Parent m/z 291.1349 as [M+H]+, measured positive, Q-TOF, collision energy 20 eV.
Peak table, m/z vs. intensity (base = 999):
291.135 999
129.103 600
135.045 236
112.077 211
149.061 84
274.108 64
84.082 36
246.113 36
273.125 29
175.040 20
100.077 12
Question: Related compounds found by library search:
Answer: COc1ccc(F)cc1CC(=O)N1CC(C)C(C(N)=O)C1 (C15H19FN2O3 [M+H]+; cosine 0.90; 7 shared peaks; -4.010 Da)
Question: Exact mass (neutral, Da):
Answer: 290.1267
Question: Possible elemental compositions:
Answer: C15H24ClFS (+1.7 ppm), C13H23O5P (-2.4 ppm), C15H18N2O4 (+3.3 ppm), C15H19ClN4 (-7.6 ppm), C15H21ClF2O (+9.4 ppm); 30 CHNOPSFCl formulas within 10 ppm
Question: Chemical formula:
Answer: C15H18N2O4
Question: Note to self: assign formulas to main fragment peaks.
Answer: 274.108 C15H16NO4+, 246.113 C14H16NO3+, 149.061 C9H9O2+, 135.045 C8H7O2+, 129.103 C6H13N2O+, 112.077 C6H10NO+, 84.082 C5H10N+
Question: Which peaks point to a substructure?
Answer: 135.045 = methylenedioxybenzyl or methoxybenzoyl
Question: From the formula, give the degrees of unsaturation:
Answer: 8
Question: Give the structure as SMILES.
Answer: CC1CN(C(=O)Cc2ccc3c(c2)OCO3)CC1C(N)=O
Question: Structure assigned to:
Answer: (3S,4S)-1-[2-(1,3-dioxaindan-5-yl)acetyl]-4-methylpyrrolidine-3-carboxamide
